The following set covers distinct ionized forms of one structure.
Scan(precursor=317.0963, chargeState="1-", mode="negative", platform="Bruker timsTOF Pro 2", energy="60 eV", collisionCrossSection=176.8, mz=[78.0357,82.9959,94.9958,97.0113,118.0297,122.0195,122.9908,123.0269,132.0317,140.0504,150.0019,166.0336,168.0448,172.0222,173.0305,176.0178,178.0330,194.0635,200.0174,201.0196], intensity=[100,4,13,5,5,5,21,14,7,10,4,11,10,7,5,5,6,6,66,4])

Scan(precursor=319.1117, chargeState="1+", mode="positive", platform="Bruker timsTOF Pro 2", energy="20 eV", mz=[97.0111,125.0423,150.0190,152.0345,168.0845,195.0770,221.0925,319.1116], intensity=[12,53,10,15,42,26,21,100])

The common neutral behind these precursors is 318.1036 from 317.0963 as [M-H]-; 318.1044 from 319.1117 as [M+H]+.
State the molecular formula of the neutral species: C16H18N2O3S. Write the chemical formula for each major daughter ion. from the [M-H]- precursor, 166.0336 C8H8NOS-, 132.0317 C7H4N2O-, 123.0269 C7H7S-, 94.9958 C5H3S-, 78.0357 C5H4N-. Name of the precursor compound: 5-{ethyl[1-(thiophen-3-yl)propan-2-yl]carbamoyl}pyridine-3-carboxylic acid. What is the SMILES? CCN(C(=O)c1cncc(C(=O)O)c1)C(C)Cc1ccsc1.
